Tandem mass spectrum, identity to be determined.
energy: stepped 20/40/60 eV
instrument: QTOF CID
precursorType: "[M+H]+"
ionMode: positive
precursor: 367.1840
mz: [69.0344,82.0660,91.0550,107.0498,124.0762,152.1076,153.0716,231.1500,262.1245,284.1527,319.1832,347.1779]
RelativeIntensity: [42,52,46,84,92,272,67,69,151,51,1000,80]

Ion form [M+H]+; neutral M computed as 367.1840 - 1.0073 = 366.1767.
Elemental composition C19H24F2N2O3 (+3.3 ppm, RDBE 8), picked from 59 formulas within 10 ppm.
Fragment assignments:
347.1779 C19H24FN2O3+, loss of hydrogen fluoride (FH)
124.0762 C7H10NO+, loss of C12H15F2NO2
82.0660 C5H8N+, loss of C14H17F2NO3
69.0344 C4H5O+, loss of C15H20F2N2O2
Fragment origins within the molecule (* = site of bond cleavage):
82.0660 *C1CCN(*)CC1
69.0344 *C(=O)C1CC1
Conclusion: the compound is CCOc1ccccc1C(F)(F)C(=O)N1CCC(NC(=O)C2CC2)CC1, formula C19H24F2N2O3.
